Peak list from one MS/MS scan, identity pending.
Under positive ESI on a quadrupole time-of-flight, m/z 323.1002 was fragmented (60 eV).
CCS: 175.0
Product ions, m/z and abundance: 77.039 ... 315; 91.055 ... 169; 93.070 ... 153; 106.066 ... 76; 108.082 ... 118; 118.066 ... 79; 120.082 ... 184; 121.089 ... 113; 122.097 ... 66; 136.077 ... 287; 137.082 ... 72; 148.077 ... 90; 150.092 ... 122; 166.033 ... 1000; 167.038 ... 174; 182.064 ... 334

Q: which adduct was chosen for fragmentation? [M+H]+. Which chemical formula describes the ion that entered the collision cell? C14H19N4OS2+. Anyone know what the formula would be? C14H18N4OS2. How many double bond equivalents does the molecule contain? 8. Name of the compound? N-cyclopropyl-5-{[(4-methoxy-3,5-dimethylpyridin-2-yl)methyl]sulfanyl}-1,3,4-thiadiazol-2-amine. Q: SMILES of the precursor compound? COc1c(C)cnc(CSc2nnc(NC3CC3)s2)c1C.
